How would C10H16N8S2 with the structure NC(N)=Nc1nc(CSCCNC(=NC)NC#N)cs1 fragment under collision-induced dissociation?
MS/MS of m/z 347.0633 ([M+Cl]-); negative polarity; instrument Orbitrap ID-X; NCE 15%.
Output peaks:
Mass	I(rel)
311.0854	1.00
269.0639	0.27
347.0619	0.11
111.0023	0.03
155.0396	0.03
